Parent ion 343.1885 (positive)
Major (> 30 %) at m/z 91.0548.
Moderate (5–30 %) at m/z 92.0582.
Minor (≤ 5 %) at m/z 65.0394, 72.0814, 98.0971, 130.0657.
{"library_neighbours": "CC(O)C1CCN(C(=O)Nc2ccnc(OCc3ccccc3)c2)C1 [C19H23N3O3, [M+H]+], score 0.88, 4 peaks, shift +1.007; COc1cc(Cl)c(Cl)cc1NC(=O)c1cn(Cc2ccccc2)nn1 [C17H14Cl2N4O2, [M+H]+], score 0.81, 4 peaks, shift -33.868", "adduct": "[M+H]+", "formula": "C17H22N6O2", "fragments": "98.0971 C6H12N+, 91.0548 C7H7+, 72.0814 C4H10N+", "smiles": "c1cccc(Cn2cc(NC(=O)N3CCNC(=O)C3C(C)C)nn2)c1", "instrument": "Bruker timsTOF Pro 2", "collision_energy": "60 eV", "ccs": "188.3"}
